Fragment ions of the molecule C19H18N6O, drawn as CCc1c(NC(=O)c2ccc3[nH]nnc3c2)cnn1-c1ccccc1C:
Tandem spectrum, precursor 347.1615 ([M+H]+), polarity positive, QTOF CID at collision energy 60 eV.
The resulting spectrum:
mz,intensity,formula
90.0343,57,
91.0548,24,C7H7+
95.0609,6,C5H7N2+
118.0292,100,
118.0656,6,
143.0733,10,
146.0970,9,
169.0768,9,C11H9N2+
